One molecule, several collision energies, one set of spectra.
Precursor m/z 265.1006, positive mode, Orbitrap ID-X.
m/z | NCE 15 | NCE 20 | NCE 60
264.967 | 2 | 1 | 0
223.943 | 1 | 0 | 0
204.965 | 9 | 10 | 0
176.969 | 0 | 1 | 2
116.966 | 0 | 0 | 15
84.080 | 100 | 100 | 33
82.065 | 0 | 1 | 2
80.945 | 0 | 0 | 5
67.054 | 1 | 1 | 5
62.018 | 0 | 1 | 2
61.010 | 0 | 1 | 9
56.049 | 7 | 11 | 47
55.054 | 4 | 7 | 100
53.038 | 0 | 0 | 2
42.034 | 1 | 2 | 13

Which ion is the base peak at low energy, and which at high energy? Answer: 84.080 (C5H10N+) and 55.054 (C4H7+), respectively.
1. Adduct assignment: [M+H]+
2. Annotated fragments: 84.080 C5H10N+, 56.049 C3H6N+, 55.054 C4H7+, 42.034 C2H4N+
3. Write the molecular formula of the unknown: C13H16N2O2S
4. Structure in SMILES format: C1(Oc2nc3ccc(OC)cc3s2)CCNCC1
